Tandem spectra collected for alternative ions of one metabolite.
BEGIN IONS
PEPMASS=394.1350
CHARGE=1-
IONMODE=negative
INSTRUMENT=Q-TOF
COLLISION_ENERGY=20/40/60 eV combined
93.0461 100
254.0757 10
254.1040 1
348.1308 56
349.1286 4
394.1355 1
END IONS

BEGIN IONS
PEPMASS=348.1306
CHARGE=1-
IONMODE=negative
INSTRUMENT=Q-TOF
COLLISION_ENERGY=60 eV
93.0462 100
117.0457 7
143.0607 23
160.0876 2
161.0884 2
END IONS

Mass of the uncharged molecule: 349.1368 from 394.1350 as [M+HCOO]-; 349.1379 from 348.1306 as [M-H]-.
Based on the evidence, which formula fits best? C16H20FN5OS. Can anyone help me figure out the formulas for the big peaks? from the [M+HCOO]- precursor, 348.1308 C16H19FN5OS-; 93.0461 C5H5N2-. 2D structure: Cc1nc(CN2CC(F)CC2CNC(=O)Nc2cccnc2)cs1. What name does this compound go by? 3-{[(2S,4S)-4-fluoro-1-[(2-methyl-1,3-thiazol-4-yl)methyl]pyrrolidin-2-yl]methyl}-1-(pyridin-3-yl)urea.
